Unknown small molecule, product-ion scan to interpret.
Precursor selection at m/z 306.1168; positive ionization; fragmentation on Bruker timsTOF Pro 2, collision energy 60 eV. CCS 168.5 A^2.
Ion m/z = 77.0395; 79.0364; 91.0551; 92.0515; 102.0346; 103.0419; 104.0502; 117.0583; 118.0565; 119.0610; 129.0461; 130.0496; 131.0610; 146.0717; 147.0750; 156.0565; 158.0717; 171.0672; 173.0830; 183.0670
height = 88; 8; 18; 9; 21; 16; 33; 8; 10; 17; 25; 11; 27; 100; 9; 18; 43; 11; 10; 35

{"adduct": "[M+H]+", "neutral_mass": "305.1088", "precursor_ion": "C14H14F2N5O+", "fragments": "158.0717 C9H8N3+, 146.0717 C8H8N3+, 131.0610 C5H8FN2O+, 129.0461 C5H6FN2O+, 79.0364 C3H5F2+", "formula": "C14H13F2N5O", "rdbe": "10", "groups": "benzene ring", "smiles": "FC(F)CCc1nc(Cc2nncn2-c2ccccc2)no1"}
